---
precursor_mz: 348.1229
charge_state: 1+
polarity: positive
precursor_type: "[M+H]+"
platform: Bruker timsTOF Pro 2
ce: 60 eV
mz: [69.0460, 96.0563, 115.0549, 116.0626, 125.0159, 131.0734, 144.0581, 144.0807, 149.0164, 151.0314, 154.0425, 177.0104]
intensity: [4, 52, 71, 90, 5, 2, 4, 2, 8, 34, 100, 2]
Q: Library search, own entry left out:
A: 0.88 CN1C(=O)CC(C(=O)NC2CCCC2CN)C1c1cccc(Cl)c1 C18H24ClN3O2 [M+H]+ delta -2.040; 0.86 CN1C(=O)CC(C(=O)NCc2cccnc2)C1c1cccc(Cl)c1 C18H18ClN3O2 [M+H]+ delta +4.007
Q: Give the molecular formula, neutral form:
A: C16H18ClN5O2
Q: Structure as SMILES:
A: Clc1cccc(C2C(C(=O)NCc3ncn(C)n3)CC(=O)N2C)c1
Q: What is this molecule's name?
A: 2-(3-chlorophenyl)-1-methyl-N-[(1-methyl-1H-1,2,4-triazol-3-yl)methyl]-5-oxopyrrolidine-3-carboxamide
